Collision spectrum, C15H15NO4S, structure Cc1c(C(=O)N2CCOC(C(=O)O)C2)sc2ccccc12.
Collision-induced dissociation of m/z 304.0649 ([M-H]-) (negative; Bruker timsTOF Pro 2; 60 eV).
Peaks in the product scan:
<peaks>
147.0270 [100.0] C9H7S-
146.0200 [80.5] C9H6S-
101.0392 [77.2]
115.0554 [14.9]
</peaks>
